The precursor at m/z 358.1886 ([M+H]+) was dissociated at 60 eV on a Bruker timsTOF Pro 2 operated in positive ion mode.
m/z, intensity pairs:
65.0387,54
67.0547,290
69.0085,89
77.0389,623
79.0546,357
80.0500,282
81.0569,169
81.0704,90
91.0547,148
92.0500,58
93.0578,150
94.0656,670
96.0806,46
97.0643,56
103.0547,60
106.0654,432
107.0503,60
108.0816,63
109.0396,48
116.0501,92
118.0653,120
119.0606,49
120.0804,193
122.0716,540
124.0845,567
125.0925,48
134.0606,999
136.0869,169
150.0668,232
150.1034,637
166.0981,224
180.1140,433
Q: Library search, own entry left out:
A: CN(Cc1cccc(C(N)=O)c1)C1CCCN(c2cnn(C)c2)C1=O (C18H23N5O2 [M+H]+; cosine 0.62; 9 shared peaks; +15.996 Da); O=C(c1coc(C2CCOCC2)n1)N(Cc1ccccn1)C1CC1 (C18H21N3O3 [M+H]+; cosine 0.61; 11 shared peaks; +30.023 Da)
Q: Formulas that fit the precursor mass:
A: C18H23N5O3 (+3.5 ppm), C14H29ClFN3O4 (-4.9 ppm), C15H27N5O3S (-6.0 ppm), C13H23F4N5O2 (+7.1 ppm), C13H32ClN5S2 (+7.2 ppm); 44 CHNOPSFCl formulas within 10 ppm
Q: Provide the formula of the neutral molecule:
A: C18H23N5O3
Q: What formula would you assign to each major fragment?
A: 180.1140 C9H14N3O+; 166.0981 C8H12N3O+; 150.1034 C8H12N3+; 150.0668 C7H8N3O+; 122.0716 C6H8N3+; 79.0546 C6H7+; 77.0389 C6H5+; 67.0547 C5H7+
Q: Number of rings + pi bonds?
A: 10
Q: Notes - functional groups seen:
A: methoxy, furan
Q: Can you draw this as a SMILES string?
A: COCCn1nnc2c1CC(c1nc(-c3occc3C(C)C)no1)CC2
